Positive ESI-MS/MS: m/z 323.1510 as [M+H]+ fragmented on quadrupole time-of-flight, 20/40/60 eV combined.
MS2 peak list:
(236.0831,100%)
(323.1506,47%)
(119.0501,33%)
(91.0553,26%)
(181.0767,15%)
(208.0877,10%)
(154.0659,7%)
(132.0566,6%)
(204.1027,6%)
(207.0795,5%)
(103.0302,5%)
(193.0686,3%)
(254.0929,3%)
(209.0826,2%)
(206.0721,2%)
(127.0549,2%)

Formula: C18H18N4O2
Groups: amide; aniline nitrogen; nitrile; benzene ring; pyridine; morpholine
Name: 2-({[3-(morpholine-4-carbonyl)phenyl]methyl}amino)pyridine-3-carbonitrile
Smiles: N1(C(=O)c2cccc(CNc3ncccc3C#N)c2)CCOCC1
